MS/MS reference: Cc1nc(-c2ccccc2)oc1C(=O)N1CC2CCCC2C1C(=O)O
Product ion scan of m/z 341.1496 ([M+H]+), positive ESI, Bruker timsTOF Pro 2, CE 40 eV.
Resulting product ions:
77.0395, 10% = C6H5+
105.0341, 100% = C7H5O+
110.0970, 53% = C7H12N+
130.0657, 57% = C9H8N+
158.0603, 39% = C10H8NO+
186.0554, 23% = C11H8NO2+
204.0658, 11%
341.1499, 28% = C19H21N2O4+
Collision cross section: 182.2
